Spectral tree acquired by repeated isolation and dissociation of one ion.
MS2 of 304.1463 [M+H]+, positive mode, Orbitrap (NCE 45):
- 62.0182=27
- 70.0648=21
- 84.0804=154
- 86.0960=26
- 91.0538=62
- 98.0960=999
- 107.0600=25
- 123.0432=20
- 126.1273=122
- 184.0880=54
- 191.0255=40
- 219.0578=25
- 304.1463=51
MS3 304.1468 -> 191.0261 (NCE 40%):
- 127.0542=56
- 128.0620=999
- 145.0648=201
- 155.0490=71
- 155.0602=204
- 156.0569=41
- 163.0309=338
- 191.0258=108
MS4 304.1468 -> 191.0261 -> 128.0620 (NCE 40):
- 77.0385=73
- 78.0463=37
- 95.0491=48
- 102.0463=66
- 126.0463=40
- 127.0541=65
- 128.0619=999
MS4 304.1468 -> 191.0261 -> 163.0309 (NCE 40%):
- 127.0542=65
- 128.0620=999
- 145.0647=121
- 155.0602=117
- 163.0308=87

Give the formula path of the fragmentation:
C18H23ClNO+ -(C7H15N)-> C11H8ClO+ -(CClO)-> C10H8+
C18H23ClNO+ -(C7H15N)-> C11H8ClO+ -(CO)-> C10H8Cl+
Assigned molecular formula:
C18H22ClNO
Please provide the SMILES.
Clc1ccc(OCCCN2CCCCC2)c2ccccc12
